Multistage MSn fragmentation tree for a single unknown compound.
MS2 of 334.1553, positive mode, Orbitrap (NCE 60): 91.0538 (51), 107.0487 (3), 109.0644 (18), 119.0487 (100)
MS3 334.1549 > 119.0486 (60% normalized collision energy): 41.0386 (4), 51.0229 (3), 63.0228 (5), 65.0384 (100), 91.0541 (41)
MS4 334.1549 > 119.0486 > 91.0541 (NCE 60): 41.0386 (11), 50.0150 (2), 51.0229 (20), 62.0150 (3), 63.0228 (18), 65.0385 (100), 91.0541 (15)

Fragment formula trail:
C20H20N3O2+ -(C12H13N3O)-> C8H7O+ -(CO)-> C7H7+
- What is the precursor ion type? [M+H]+
- Identify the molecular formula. C20H19N3O2
- Which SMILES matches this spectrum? n1c(C2CC2)noc1Cc1ccccc1NC(=O)c1ccccc1C
